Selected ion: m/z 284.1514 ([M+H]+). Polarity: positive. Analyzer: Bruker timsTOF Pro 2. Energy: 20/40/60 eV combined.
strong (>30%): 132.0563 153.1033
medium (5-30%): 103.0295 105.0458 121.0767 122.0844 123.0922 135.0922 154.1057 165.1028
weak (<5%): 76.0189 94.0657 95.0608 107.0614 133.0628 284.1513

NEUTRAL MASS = 283.1433
PRECURSOR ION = C15H18N5O+
FRAGMENTS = 153.1033 C8H13N2O+; 132.0563 C7H6N3+; 103.0295 C6H3N2+
FORMULA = C15H17N5O
RDBE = 10
GROUPS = aniline nitrogen; nitrile; pyridine; pyrazole
SMILES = Cn1nccc1C1OCCC1CNc1ccc(C#N)cn1
